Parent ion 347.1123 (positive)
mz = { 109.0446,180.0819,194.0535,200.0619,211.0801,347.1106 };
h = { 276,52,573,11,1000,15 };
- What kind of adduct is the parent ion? [M+H]+
- What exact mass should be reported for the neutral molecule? 346.1053
- Formula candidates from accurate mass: C18H18O7 (-0.7 ppm), C14H14F4N4O2 (-0.8 ppm), C13H19ClN4O5 (+1.8 ppm), C19H19FO3S (+3.3 ppm), C11H15F5N4O3 (-4.1 ppm); 48 CHNOPSFCl formulas within 5 ppm
- Give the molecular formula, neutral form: C14H14F4N4O2
- What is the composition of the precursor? C14H15F4N4O2+
- Can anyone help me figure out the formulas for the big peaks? 211.0801 C6H10F3N4O+; 194.0535 C6H7F3N3O+; 180.0819 C10H11FNO+; 109.0446 C7H6F+
- IHD? 8
- What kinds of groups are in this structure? amide; benzene ring; trifluoromethyl; aryl fluoride
- Suggested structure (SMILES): Cn1c(C(F)(F)F)nn(CCNC(=O)Cc2ccc(F)cc2)c1=O
- Which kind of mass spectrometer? Orbitrap ID-X
- Energy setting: NCE 30%
